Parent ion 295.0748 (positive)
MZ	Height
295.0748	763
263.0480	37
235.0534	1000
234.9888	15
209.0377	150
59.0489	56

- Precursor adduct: [M+H]+
- Which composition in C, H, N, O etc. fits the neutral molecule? C13H14N2O4S
- Assigned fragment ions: 263.0480 C12H11N2O3S+; 235.0534 C11H11N2O2S+; 209.0377 C9H9N2O2S+; 59.0489 C3H7O+
- Moieties: amide, methoxy, benzene ring, thiazole
- What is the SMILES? COC(C)C(=O)Nc1nc2cc3c(cc2s1)OCCO3
- Instrument: Orbitrap ID-X
- Collision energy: NCE 20
